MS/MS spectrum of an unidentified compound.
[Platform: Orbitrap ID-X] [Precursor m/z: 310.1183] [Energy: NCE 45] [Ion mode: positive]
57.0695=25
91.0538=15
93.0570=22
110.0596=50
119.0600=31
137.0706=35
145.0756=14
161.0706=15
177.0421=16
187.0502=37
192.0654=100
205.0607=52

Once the [M+H]+ adduct is accounted for, M = 310.1183 - 1.0073 = 309.1110 Da.
21 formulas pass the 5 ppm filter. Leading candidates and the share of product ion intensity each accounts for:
C17H15N3O3 -1.0 ppm, 100%
C8H17FN7O3P -1.4 ppm, 100%
C10H15N9OS -3.2 ppm, 100%
C14H16FN3O4 -4.7 ppm, 100%
Fragment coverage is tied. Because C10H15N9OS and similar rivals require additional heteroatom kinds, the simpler C17H15N3O3 is chosen (-1.0 ppm; RDBE 12).
MS2 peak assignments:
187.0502 C10H7N2O2+, loss of C7H9NO
161.0706 C9H9N2O+, loss of C8H7NO2
145.0756 C9H9N2+, loss of C8H7NO3
119.0600 C7H7N2+, loss of C10H9NO3
110.0596 C6H8NO+, loss of C11H8N2O2
93.0570 C6H7N+, loss of C11H9N2O3
91.0538 C7H7+, loss of C10H9N3O3
Likely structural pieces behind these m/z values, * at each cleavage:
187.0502 *C(=O)c1cnc2ccc(C)cn2c1=O
161.0706 *c1cnc2ccc(C)cn2c1=O
110.0596 *Nc1ccccc1O*
93.0570 *Nc1ccccc1*
Note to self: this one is COc1ccccc1NC(=O)c1cnc2ccc(C)cn2c1=O, C17H15N3O3.
